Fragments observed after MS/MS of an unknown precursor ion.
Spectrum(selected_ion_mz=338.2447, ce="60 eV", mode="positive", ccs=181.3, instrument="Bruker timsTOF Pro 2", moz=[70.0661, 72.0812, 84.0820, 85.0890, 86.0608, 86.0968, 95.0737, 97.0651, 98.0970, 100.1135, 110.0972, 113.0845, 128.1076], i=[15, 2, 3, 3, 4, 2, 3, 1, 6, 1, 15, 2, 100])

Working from [M+H]+: M = 338.2447 - 1.0073 = 337.2374 Da.
How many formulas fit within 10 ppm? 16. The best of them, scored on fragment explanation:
C11H31N9OS +0.6 ppm, 100%
C18H31N3O3 +2.6 ppm, 100%
C23H31NO -9.3 ppm, 100%
No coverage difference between C18H31N3O3 and C23H31NO was observed; formula = C18H31N3O3 (+2.6 ppm, RDBE 5).
Key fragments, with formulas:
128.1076 C7H14NO+, loss of C11H18N2O2
110.0972 C7H12N+, loss of C11H20N2O3
98.0970 C6H12N+, loss of C12H20N2O3
86.0608 C4H8NO+, loss of C14H24N2O2
70.0661 C4H8N+, loss of C14H24N2O3; pyrrolinium (proline/pyrrolidine immonium)
Cleavage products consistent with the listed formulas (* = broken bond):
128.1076 *CN1CC(C)OCC1C
70.0661 *N1CCCC1
Result: 2-(2,5-dimethylmorpholin-4-yl)-1-[4-(pyrrolidine-1-carbonyl)piperidin-1-yl]ethan-1-one | C18H31N3O3 | CC1CN(CC(=O)N2CCC(C(=O)N3CCCC3)CC2)C(C)CO1
